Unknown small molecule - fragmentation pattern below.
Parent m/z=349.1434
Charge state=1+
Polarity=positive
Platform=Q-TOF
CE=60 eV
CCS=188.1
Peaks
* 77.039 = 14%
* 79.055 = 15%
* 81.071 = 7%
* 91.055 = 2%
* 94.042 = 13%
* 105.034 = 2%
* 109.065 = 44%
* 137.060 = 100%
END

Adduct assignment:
[M+H]+
Predicted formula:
C17H21ClN4O2
Inferred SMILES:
COc1ccc(CNc2ncnc(N)c2Cl)c(OC2CCCC2)c1
